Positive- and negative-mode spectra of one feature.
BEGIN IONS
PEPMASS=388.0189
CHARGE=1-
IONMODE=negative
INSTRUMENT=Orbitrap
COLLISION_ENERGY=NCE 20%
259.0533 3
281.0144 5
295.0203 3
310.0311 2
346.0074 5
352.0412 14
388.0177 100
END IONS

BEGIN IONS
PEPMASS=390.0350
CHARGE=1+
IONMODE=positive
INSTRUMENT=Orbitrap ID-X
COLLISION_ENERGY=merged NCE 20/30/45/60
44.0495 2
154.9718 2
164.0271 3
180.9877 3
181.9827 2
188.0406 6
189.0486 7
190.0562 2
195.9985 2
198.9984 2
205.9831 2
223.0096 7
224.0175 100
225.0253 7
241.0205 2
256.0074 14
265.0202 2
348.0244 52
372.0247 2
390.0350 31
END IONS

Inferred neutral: 389.0262 from 388.0189 as [M-H]-; 389.0277 from 390.0350 as [M+H]+
- So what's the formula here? C14H16ClN3O4S2
- Annotate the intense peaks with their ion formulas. from the [M+H]+ precursor, 348.0244 C12H15ClN3O3S2+; 189.0486 C10H9N2S+
- Based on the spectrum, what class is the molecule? Benzene and substituted derivatives / Benzenesulfonamides
- Can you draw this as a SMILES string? CC(=O)Nc1nc(C)c(-c2ccc(Cl)c(S(=O)(=O)NCCO)c2)s1
- What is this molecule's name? PIK-93
